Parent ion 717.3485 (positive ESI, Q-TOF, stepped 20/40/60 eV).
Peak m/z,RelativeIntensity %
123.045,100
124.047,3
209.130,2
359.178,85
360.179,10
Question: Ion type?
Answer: [2M+H]+
Question: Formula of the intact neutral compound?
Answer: C20H23FN2O3
Question: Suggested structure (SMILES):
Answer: Cc1cc(C(=O)N2CCN(C(=O)C(C)c3ccccc3F)CC2)c(C)o1
Question: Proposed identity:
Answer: 1-[4-(2,5-dimethylfuran-3-carbonyl)piperazin-1-yl]-2-(2-fluorophenyl)propan-1-one
